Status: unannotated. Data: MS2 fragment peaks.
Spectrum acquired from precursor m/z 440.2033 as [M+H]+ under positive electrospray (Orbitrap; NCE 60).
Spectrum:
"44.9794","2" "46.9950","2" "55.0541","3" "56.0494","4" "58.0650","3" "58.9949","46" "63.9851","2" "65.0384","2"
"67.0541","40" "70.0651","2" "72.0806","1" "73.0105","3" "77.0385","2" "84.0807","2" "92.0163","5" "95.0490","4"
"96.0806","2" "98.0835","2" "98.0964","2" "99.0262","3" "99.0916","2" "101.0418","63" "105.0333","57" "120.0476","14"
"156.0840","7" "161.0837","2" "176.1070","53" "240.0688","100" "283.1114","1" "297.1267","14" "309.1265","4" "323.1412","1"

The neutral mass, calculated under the [M+H]+ assumption, is 440.2033 - 1.0073 = 439.1960 Da.
69 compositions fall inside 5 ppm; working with C21H33N3O3S2 (-0.7 ppm; RDBE 7).
Candidate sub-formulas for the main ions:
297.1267 C14H21N2O3S+, loss of C7H13NS
240.0688 C11H14NO3S+, loss of C10H20N2S
176.1070 C11H14NO+, loss of C10H20N2O2S2
105.0333 C7H5O+, loss of C14H29N3O2S2; benzoyl
101.0418 C5H9S+, loss of C16H25N3O3S
67.0541 C5H7+, loss of C16H27N3O3S2
58.9949 C2H3S+, loss of C19H31N3O3S
Give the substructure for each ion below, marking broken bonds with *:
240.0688 *C(=O)c1ccc(S(=O)(=O)N(CC)CC)cc1
105.0333 *C(=O)c1ccc(*)cc1
101.0418 *C1CCSCC1
It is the C21H33N3O3S2 compound drawn as c1cc(C(=O)N2CCCN(C3CCSCC3)CC2)ccc1S(=O)(=O)N(CC)CC.
Some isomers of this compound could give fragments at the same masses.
